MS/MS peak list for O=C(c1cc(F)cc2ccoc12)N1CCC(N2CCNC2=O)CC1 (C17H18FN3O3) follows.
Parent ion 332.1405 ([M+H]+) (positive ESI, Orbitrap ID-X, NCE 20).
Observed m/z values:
[332.1399, 55] <C17H19FN3O3+>, [246.0923, 21] <C14H13FNO2+>, [196.1079, 2] <C9H14N3O2+>, [163.0188, 100] <C9H4FO2+>, [152.1180, 29] <C8H14N3+>, [84.0806, 3] <C5H10N+>, [82.0649, 3] <C5H8N+>
